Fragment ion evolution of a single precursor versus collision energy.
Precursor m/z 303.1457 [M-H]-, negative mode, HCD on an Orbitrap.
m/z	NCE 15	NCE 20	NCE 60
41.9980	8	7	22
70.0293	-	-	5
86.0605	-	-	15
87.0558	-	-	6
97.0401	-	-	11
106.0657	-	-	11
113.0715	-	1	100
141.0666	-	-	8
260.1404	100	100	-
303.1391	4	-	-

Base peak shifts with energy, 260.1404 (C14H18N3O2-) first, then 113.0715 (C5H9N2O-) at the top of the ramp.
fragments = 260.1404 C14H18N3O2-, 113.0715 C5H9N2O-, 106.0657 C7H8N-, 97.0401 C4H5N2O-, 86.0605 C4H8NO-, 41.9980 CNO-
formula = C15H20N4O3
smiles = Cc1ccc(N2CCC(NC(=O)C(C)NC(N)=O)C2=O)cc1
